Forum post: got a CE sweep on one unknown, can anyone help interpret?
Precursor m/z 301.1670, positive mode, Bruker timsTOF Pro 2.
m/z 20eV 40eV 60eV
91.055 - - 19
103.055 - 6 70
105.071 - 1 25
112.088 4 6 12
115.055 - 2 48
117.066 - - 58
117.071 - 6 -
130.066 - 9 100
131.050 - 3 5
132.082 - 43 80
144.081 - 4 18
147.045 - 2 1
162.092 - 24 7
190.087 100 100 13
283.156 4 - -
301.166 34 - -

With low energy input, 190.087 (C11H12NO2+) is the prominent product ion; with high energy input, 130.066 (C9H8N+) is.
Precursor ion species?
[M+H]+
Give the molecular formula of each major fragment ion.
190.087 C11H12NO2+; 162.092 C10H12NO+; 144.081 C10H10N+; 132.082 C9H10N+; 130.066 C9H8N+; 115.055 C9H7+; 112.088 C5H10N3+; 105.071 C8H9+
Candidate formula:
C16H20N4O2
What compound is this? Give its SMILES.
CCc1nnc(CN2Cc3ccccc3C(C(=O)O)C2)n1C
